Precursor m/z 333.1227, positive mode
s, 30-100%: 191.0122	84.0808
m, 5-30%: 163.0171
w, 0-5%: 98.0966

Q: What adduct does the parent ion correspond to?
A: [M+H]+
Q: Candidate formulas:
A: C10H14F2N8O3 (-0.8 ppm), C15H16F4N2O2 (+1.9 ppm), C12H17FN4O6 (+6.7 ppm), C18H13FN6 (-9.5 ppm); 75 CHNOPSFCl formulas within 10 ppm
Q: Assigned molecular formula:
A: C15H16F4N2O2
Q: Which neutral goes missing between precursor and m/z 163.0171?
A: C8H14N2O2
Q: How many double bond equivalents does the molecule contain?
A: 7
Q: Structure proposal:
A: CN(C(=O)c1ccc(F)c(C(F)(F)F)c1)C1CCCCNC1=O
Q: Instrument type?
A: Bruker timsTOF Pro 2
Q: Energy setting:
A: 40 eV
Q: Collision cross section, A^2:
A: 171.8
